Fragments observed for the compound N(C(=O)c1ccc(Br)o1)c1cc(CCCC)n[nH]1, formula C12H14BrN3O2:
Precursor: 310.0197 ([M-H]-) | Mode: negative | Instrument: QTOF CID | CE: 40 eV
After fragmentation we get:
Tall, > 30 %	78.9182 [Br-], 164.0830 [C8H10N3O-]
Medium, 5–30 %	121.0280
Ion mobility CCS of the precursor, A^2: 169.1
